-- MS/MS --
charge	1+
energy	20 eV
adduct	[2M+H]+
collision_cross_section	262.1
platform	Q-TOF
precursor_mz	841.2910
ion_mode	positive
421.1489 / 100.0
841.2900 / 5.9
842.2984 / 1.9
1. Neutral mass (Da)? 420.1409
2. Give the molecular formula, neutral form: C20H19F3N4O3
